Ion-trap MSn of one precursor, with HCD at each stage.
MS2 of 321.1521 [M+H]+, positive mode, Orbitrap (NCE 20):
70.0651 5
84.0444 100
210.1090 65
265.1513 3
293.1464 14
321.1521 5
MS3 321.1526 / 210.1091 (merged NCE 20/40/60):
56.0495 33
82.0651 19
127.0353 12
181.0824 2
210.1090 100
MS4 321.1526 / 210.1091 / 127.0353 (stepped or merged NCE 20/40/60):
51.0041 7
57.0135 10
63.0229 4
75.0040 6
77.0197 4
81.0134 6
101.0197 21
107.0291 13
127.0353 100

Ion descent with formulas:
C16H19F2N4O+, minus C4H5N3O gives C12H14F2N+, minus C5H9N gives C7H5F2+
1. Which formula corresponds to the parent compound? C16H18F2N4O
2. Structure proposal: Cn1cc(C(=O)N2CCC(Cc3ccc(F)c(F)c3)CC2)nn1
